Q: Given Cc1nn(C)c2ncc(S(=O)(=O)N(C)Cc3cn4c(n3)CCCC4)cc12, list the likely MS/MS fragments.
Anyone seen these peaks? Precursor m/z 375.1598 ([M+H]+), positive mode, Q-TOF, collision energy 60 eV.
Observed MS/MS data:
# STRONG (30-100%)
135.092 [C8H11N2+]
# MEDIUM (5-30%)
107.061 [C6H7N2+]; 120.069 [C7H8N2+]
# WEAK (0-5%)
94.053 [C5H6N2+]; 108.081; 118.066 [C8H8N+]
